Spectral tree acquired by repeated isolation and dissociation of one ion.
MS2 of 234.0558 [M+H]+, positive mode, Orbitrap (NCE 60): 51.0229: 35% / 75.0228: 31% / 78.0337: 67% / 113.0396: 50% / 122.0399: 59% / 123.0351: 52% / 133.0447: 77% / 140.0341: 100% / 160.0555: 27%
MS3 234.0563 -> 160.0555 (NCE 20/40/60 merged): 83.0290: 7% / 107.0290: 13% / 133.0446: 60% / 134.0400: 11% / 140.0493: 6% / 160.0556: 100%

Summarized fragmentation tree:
C12H9FNO3+ -(C2H2O3)-> C10H7FN+
{"formula": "C12H8FNO3", "name": "1-(4-fluorophenyl)-6-oxo-1,6-dihydropyridine-3-carboxylic acid", "smiles": "O=C(O)c1ccc(=O)n(-c2ccc(F)cc2)c1"}
